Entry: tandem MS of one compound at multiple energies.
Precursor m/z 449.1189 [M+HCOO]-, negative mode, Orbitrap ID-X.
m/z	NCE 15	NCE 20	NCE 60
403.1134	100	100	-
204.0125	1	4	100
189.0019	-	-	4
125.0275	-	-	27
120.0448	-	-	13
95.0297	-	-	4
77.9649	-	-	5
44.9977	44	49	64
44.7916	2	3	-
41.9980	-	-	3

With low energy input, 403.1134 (C20H20FN2O4S-) is the prominent product ion; with high energy input, 204.0125 (C10H6NO2S-) is.
Fragments	403.1134 C20H20FN2O4S-; 204.0125 C10H6NO2S-; 120.0448 C7H6NO-
Formula	C20H21FN2O4S
Smiles	COc1ccc(F)cc1S(=O)(=O)N1CC2CC(NC(=O)c3ccccc3)C1C2
